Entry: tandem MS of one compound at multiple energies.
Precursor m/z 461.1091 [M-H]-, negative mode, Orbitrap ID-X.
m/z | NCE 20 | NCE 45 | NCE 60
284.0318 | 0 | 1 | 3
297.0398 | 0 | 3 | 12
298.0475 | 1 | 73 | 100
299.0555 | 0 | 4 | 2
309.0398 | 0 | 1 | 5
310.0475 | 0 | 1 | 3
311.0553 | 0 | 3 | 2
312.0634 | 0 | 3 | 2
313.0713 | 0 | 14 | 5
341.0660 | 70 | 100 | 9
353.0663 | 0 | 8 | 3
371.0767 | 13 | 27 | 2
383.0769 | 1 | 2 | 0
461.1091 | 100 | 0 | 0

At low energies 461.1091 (C22H21O11-) dominates the spectrum; 298.0475 (C16H10O6-) does so at high energies.
- Determine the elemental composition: C22H22O11
- Pathway, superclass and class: Shikimates and Phenylpropanoids; Flavonoids; Flavones
- Annotation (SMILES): COc1cc(-c2cc(=O)c3c(O)c(C4OC(CO)C(O)C(O)C4O)c(O)cc3o2)ccc1O
- Proposed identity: Isoscoparin
